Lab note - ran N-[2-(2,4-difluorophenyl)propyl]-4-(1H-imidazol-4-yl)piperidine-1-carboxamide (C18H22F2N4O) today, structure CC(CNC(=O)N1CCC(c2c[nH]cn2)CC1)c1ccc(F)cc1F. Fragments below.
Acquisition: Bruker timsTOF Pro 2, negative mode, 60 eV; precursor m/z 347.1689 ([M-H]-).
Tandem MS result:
93.0461(0.17),106.0542(0.12),148.0880(0.23),150.1034(1.00)
CCS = 180.2
